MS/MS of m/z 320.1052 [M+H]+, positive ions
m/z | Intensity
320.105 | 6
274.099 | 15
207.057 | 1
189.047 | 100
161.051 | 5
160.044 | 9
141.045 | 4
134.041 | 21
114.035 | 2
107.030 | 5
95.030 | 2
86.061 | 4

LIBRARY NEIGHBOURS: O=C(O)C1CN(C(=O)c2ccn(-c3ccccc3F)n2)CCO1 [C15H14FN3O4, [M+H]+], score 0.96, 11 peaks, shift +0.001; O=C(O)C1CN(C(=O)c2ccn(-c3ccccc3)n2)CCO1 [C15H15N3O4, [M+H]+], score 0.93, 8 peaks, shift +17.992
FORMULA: C15H14FN3O4
FRAGMENTS: 274.099 C14H13FN3O2+, 189.047 C10H6FN2O+, 160.044 C9H5FN2+
NEUTRAL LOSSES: CH2O2 (formic acid (or H2O + CO)) to 274.099
GROUPS: carboxylic acid; amide; benzene ring; morpholine; pyrazole; aryl fluoride
NAME: 4-[1-(4-fluorophenyl)-1H-pyrazole-3-carbonyl]morpholine-3-carboxylic acid
SMILES: O=C(O)C1COCCN1C(=O)c1ccn(-c2ccc(F)cc2)n1
INSTRUMENT: Bruker timsTOF Pro 2
COLLISION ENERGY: stepped 20/40/60 eV
CCS: 172.3
